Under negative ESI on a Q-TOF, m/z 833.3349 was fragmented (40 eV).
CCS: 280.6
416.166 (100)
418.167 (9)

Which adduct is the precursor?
[2M-H]-
Which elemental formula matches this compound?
C21H27N3O4S
